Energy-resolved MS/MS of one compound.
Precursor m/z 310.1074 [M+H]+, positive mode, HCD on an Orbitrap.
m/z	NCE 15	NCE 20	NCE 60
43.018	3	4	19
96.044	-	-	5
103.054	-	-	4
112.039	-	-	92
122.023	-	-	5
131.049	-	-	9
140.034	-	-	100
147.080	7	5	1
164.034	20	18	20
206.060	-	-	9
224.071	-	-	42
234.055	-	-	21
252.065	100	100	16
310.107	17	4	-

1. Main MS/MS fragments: 252.065 C15H10NO3+, 234.055 C15H8NO2+, 224.071 C14H10NO2+, 164.034 C8H6NO3+, 43.018 C2H3O+
2. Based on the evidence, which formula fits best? C18H15NO4
3. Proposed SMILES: CC(=O)CC(c1ccccc1)c1c(O)c2ncccc2oc1=O
